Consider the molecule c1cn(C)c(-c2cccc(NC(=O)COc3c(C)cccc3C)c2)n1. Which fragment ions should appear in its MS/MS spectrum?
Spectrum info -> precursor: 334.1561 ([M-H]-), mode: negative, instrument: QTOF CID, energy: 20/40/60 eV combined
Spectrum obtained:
| m/z | rel. int. |
|---|---|
| 121.0665 | 999 |
| 276.1514 | 722 |
| 334.1563 | 229 |
| 173.0722 | 69 |
| 212.0828 | 29 |
| 260.1218 | 25 |
Collision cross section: 185.4
